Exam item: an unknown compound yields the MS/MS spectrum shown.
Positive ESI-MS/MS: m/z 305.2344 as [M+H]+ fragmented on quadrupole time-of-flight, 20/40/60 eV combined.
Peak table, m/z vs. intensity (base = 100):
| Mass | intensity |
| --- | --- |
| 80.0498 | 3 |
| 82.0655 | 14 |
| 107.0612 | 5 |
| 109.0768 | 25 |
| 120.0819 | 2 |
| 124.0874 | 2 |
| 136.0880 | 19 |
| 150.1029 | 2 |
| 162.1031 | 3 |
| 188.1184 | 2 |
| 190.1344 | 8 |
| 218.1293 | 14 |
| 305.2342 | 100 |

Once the [M+H]+ adduct is accounted for, M = 305.2344 - 1.0073 = 304.2271 Da.
8 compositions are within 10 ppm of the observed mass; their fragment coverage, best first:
C17H28N4O +2.7 ppm, 100%
C10H25FN10 +7.7 ppm, 69%
C14H29FN4O2 -1.1 ppm, 14%
C17H28N4O explains the most fragment signal, so it is taken as the formula (+2.7 ppm, 6 rings plus double bonds).
What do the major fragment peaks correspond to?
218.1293 C12H16N3O+, loss of C5H13N
190.1344 C11H16N3+, loss of C6H13NO
136.0880 C7H10N3+, loss of C10H19NO
109.0768 C6H9N2+, loss of C11H20N2O
82.0655 C5H8N+, loss of C12H21N3O
Structural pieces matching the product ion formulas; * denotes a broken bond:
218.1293 *C(=O)C1CCN(c2nc(C)cnc2C)CC1
190.1344 *C1CCN(c2nc(C)cnc2C)CC1
109.0768 *c1nc(C)cnc1C
82.0655 *C1CCN(*)CC1
The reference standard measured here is 1-(3,6-dimethylpyrazin-2-yl)-N-(3-methylbutan-2-yl)piperidine-4-carboxamide, C17H28N4O, Cc1cnc(C)c(N2CCC(C(=O)NC(C)C(C)C)CC2)n1.
